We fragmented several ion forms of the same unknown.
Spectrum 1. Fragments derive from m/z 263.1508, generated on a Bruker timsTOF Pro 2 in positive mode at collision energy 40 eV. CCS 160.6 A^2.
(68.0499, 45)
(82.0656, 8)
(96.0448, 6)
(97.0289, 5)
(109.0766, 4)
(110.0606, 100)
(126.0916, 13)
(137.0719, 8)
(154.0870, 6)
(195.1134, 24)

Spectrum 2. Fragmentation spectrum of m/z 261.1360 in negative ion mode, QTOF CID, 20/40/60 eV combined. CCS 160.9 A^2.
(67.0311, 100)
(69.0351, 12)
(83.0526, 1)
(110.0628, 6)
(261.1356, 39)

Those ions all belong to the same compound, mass 262.1435 from 263.1508 as [M+H]+, 262.1433 from 261.1360 as [M-H]-.
formula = C13H18N4O2
fragments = from the [M+H]+ precursor, 195.1134 C10H15N2O2+; 137.0719 C7H9N2O+; 110.0606 C6H8NO+; 82.0656 C5H8N+; 68.0499 C4H6N+
smiles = C(C(C)NC(=O)Cc1c(C)noc1C)n1cccn1
